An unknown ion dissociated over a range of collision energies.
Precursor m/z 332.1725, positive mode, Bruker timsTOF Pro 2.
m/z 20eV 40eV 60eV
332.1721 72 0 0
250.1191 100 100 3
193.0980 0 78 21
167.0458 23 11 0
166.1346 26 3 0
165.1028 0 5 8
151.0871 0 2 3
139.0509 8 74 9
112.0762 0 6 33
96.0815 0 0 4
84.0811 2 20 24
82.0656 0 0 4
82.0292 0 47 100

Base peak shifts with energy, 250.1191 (C12H16N3O3+) first, then 82.0292 (C4H4NO+) at the top of the ramp.
adduct	[M+H]+
fragments	250.1191 C12H16N3O3+, 167.0458 C7H7N2O3+, 166.1346 C9H16N3+, 139.0509 C6H7N2O2+, 112.0762 C6H10NO+, 84.0811 C5H10N+, 82.0292 C4H4NO+
formula	C16H21N5O3
smiles	Cc1cnn(CC2CCCN2C(=O)Cn2ccc(=O)n(C)c2=O)c1
